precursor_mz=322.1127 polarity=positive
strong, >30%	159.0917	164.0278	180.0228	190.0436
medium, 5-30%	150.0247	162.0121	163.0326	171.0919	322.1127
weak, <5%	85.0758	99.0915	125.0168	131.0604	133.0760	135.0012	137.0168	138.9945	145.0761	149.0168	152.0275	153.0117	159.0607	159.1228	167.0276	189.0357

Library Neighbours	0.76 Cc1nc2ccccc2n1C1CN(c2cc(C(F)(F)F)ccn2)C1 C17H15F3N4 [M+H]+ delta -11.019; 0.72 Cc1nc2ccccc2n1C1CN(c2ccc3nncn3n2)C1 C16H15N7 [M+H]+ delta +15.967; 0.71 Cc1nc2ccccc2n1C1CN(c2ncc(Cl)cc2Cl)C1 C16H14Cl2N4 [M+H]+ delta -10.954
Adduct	[M+H]+
Formula	C17H15N5S
Smiles	Cc1nc2ccccc2n1C1CN(c2nc3cnccc3s2)C1
Instrument	Orbitrap ID-X
Collision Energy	NCE 45
